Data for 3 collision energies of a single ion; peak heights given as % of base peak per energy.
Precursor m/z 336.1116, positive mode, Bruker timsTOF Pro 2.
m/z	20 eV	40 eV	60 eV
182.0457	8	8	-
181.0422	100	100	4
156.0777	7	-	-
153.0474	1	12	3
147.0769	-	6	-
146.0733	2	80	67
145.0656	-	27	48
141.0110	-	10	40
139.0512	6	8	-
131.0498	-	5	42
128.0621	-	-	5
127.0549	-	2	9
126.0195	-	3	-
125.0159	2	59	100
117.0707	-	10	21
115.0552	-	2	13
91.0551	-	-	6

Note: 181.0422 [C10H10ClO+] is the top peak at low CE, replaced by 125.0159 [C7H6Cl+] once the energy is high.
1. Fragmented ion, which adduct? [M+H]+
2. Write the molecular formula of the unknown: C16H18ClN3O3
3. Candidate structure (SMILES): c1(CCC(=O)NC2CCCOc3cc(Cl)ccc32)nc(C)no1
